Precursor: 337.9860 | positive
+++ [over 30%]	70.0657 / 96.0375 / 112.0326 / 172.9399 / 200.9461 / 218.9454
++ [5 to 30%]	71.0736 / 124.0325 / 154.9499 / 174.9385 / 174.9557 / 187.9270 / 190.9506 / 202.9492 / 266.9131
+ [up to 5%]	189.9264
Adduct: [M+H]+
Formula: C11H13BrFNO3S
Diagnostic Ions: 70.0657 = pyrrolinium (proline/pyrrolidine immonium)
Groups: methoxy, sulfonamide, benzene ring, pyrrolidine, aryl fluoride, aryl bromide
Name: 1-(4-bromo-5-fluoro-2-methoxybenzenesulfonyl)pyrrolidine
Smiles: COc1cc(Br)c(F)cc1S(=O)(=O)N1CCCC1
Instrument: Bruker timsTOF Pro 2
Collision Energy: 40 eV
Ccs: 160.6
